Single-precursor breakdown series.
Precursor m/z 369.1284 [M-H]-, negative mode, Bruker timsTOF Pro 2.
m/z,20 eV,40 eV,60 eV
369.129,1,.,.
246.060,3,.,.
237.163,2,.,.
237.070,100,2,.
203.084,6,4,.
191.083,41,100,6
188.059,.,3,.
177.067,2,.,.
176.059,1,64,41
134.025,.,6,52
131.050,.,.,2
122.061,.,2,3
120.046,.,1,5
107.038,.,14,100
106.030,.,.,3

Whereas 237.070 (C11H13N2O2S-) is the most intense fragment under gentle conditions, 107.038 (C6H5NO-) prevails under harsh ones.
Main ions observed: 237.070 C11H13N2O2S-, 191.083 C10H11N2O2-, 176.059 C9H8N2O2-, 134.025 C7H4NO2-, 107.038 C6H5NO-
Which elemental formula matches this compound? C20H22N2O3S
Structure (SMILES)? COc1ccc(NC(=O)C2CSCN2C(=O)Cc2cccc(C)c2)cc1
